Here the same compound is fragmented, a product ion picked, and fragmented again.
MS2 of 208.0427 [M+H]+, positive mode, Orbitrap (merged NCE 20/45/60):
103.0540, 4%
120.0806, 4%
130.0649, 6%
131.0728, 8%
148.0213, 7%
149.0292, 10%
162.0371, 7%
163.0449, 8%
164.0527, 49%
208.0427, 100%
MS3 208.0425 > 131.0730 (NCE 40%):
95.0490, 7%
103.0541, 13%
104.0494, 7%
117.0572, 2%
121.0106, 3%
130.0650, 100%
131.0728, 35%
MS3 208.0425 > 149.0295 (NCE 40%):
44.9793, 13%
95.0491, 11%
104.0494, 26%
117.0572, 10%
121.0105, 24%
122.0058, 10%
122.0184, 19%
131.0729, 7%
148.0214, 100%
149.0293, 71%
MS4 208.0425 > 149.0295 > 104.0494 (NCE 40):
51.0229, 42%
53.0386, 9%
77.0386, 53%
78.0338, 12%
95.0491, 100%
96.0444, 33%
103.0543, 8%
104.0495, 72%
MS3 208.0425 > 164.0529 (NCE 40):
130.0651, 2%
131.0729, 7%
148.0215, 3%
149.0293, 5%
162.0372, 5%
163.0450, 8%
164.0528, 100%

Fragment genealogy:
C10H10NO2S+ -(C2H3O2)-> C8H7NS+ -(CHS)-> C7H6N+
C10H10NO2S+ -(CO2)-> C9H10NS+
Determine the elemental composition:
C10H9NO2S
Deduced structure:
Cc1ccc2c(C)c(C(=O)O)sc2n1
